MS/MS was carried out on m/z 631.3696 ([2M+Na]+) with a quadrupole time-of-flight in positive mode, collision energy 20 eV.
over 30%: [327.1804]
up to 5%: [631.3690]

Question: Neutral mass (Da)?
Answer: 304.1899
Question: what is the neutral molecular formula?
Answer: C16H24N4O2
